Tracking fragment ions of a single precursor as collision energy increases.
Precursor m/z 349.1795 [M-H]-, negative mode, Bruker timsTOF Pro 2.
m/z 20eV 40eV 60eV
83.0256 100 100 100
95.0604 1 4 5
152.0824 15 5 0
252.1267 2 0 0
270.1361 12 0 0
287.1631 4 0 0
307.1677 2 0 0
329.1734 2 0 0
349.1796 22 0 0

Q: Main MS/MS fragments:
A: 152.0824 C7H10N3O-, 83.0256 C3H3N2O-
Q: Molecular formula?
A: C16H23FN6O2
Q: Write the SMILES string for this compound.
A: CCc1cc(C(=O)N(C)CC2CC(F)CN2Cc2noc(C)n2)[nH]n1
